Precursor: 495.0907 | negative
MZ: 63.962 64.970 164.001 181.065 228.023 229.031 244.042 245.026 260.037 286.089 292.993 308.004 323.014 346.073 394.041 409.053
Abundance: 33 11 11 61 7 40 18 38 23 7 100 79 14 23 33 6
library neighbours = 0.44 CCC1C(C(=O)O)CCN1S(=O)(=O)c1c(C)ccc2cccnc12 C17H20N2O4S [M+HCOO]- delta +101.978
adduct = [M-H]-
candidate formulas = C21H24N2O8S2 (+1.1 ppm), C15H26FO15P (-2.7 ppm), C19H22Cl2N8O2S (+3.3 ppm), C17H24ClF3O11 (+4.1 ppm), C20H27Cl2FN2O5S (-4.4 ppm); 271 CHNOPSFCl formulas within 5 ppm
formula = C21H24N2O8S2
precursor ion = C21H23N2O8S2-
fragments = 394.041 C17H16NO6S2-; 308.004 C13H10NO4S2-; 292.993 C13H9O4S2-
smiles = O=S(=O)(NC(CC)C(=O)O)c1ccc2c(c1)Cc1cc(S(=O)(=O)NC(CC)C(=O)O)ccc1-2
instrument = Orbitrap ID-X
collision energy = NCE 45%
